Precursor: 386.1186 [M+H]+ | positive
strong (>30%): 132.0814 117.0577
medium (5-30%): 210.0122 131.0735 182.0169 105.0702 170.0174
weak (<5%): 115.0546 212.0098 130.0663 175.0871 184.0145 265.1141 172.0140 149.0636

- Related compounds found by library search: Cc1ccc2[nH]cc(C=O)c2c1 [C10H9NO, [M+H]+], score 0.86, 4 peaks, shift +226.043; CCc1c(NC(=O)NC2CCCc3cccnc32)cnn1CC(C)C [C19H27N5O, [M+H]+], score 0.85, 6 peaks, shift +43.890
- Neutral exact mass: 385.1106
- what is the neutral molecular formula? C19H17ClFN5O
- Substructure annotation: amide; secondary amine; benzene ring; aryl fluoride; aryl chloride
- SMILES: Cc1c(C(=O)NCc2ccc3c(c2)CNC3)nnn1-c1ccc(Cl)cc1F
- Instrument: Bruker timsTOF Pro 2
- Energy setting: 40 eV
- Collision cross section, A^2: 212.2
